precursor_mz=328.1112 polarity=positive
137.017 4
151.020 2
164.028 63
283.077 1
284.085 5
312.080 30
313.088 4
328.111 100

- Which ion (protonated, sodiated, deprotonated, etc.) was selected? [M+H]+
- Provide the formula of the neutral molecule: C17H17N3O2S
- Name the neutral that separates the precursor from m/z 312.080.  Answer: CH4
- Annotation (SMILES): COc1cc2c(cc1OC)CN(c1nc3cnccc3s1)CC2
- MS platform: Orbitrap ID-X
- Collision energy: NCE 20/45/60 merged
